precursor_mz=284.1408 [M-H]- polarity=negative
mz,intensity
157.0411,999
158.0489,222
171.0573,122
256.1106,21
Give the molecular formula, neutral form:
C16H19N3O2
2D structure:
N#Cc1c2c(cn(CC(=O)NCC3CCC3)c1=O)CCC2
Chemical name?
2-{4-cyano-3-oxo-2H,3H,5H,6H,7H-cyclopenta[c]pyridin-2-yl}-N-(cyclobutylmethyl)acetamide
Which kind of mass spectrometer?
Bruker timsTOF Pro 2
CE:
40 eV
CCS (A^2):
168.5
